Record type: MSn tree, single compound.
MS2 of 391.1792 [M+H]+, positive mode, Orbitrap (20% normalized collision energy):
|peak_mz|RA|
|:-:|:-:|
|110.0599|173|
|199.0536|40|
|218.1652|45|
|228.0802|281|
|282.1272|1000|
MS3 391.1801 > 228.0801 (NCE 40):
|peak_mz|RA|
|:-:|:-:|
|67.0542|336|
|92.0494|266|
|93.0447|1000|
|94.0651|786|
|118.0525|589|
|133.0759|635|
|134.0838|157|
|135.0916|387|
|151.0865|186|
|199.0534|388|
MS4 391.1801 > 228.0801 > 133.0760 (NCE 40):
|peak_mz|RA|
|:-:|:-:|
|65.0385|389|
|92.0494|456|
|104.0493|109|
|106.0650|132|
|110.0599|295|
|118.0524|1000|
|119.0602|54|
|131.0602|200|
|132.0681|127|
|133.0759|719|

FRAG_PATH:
C19H27N4O3S+ -(C10H13NO)-> C9H14N3O2S+ -(CH5NO2S)-> C8H9N2+
Q: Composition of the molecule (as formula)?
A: C19H26N4O3S
Q: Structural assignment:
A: Cc1cccnc1OC1CCN(S(=O)(=O)c2c3c(nn2C)CCCC3)CC1
